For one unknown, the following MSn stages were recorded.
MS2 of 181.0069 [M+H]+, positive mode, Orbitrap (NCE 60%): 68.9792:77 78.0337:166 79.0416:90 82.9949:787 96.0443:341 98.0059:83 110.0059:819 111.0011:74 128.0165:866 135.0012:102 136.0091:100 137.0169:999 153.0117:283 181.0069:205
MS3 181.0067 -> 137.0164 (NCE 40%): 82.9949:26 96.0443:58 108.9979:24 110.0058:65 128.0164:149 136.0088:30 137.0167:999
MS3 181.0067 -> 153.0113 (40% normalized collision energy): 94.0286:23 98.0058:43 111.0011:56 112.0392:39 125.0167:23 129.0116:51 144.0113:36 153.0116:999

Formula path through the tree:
C7H5N2O2S+ -(CO2)-> C6H5N2S+
C7H5N2O2S+ -(CO)-> C6H5N2OS+
1. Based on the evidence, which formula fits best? C7H4N2O2S
2. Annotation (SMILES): O=C(O)c1ccnc2ncsc12
